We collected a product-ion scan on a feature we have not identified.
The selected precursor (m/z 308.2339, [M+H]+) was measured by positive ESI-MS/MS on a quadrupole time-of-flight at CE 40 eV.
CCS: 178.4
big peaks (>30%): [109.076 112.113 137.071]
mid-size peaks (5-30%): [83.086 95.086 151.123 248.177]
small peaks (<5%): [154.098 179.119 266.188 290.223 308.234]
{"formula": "C17H29N3O2", "smiles": "Cc1nn(C(C)C)c(C)c1CC(=O)N1CCCC(C)(O)CC1", "name": "2-[3,5-dimethyl-1-(propan-2-yl)-1H-pyrazol-4-yl]-1-(4-hydroxy-4-methylazepan-1-yl)ethan-1-one"}
